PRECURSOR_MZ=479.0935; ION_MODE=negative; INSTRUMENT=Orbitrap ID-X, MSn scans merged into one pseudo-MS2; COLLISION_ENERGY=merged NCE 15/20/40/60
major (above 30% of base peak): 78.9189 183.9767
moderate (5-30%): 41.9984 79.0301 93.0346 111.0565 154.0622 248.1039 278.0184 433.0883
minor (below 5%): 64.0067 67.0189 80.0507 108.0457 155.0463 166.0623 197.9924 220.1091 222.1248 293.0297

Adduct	[M+HCOO]-
Formula	C19H23BrN4O3
Fragments	433.0883 C19H22BrN4O3-, 278.0184 C13H13BrNO-, 248.1039 C12H14N3O3-, 183.9767 C7H7BrN-, 154.0622 C6H8N3O2-, 111.0565 C5H7N2O-, 78.9189 Br-, 41.9984 CNO-
Smiles	COc1nn(C)cc1C(=O)N1CCC(C(=O)Nc2ccc(Br)c(C)c2)CC1
